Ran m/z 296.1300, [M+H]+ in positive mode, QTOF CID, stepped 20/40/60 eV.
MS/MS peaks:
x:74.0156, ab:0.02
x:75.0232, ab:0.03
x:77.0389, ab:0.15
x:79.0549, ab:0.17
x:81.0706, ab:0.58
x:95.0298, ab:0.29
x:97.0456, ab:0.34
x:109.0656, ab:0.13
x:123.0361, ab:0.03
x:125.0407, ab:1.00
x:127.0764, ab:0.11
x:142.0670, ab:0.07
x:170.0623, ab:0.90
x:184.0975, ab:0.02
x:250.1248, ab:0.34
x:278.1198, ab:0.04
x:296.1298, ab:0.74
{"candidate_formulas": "C8H18FN7O2S (+0.2 ppm), C15H18FNO4 (+2.5 ppm), C18H17NO3 (+6.4 ppm), C13H18ClN5O (+9.3 ppm); 27 CHNOPSFCl formulas within 10 ppm", "formula": "C15H18FNO4", "fragments": "250.1248 C14H17FNO2+, 170.0623 C8H9FNO2+, 125.0407 C7H6FO+, 97.0456 C6H6F+, 81.0706 C6H9+", "diagnostic_ions": "77.0389 = phenyl", "smiles": "O(CC(=O)NC1CCC(C(=O)O)CC1)c1ccccc1F"}
